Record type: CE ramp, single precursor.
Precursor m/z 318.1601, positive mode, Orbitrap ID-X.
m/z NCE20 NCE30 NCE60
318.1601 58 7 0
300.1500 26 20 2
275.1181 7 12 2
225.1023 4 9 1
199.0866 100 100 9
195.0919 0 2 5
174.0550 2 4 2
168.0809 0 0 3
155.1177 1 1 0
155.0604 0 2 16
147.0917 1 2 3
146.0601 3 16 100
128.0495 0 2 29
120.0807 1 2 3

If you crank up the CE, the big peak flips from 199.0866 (C12H11N2O+) to 146.0601 (C9H8NO+).
ADDUCT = [M+H]+
FORMULA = C20H19N3O
SMILES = O=C(c1ccc2ccccc2n1)N1CCN(c2ccccc2)CC1
